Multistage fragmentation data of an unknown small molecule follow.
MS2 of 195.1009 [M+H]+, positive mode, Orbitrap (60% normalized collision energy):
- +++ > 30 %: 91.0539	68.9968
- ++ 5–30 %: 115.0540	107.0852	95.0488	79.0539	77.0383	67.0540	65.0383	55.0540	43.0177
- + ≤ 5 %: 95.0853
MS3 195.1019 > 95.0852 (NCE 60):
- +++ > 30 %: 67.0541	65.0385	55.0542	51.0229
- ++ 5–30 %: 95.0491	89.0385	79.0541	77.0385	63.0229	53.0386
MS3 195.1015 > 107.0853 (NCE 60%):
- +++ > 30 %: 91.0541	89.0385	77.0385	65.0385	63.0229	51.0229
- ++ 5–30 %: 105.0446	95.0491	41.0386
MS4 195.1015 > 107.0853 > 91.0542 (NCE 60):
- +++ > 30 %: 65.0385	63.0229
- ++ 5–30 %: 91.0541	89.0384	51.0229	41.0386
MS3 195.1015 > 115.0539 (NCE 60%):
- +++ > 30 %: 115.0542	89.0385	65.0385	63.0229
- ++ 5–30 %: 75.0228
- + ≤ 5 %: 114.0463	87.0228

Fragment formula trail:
C11H15O3+ -(C3H4O3)-> C8H11+ -(CH4)-> C7H7+
C11H15O3+ -(C2H8O3)-> C9H7+
Formula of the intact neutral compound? C11H14O3. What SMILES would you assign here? CCC=Cc1c(OC)cc(=O)oc1C.
